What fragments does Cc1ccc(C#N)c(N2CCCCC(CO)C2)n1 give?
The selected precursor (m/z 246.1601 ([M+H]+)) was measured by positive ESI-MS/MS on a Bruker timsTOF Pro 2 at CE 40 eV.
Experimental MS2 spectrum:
30-100%: [119.061, 146.072, 160.088]
5-30%: [67.055, 90.034, 92.050, 95.086, 117.045, 133.076, 134.072, 145.077, 172.089, 183.092, 186.104, 199.124]
0-5%: [184.092, 195.093]
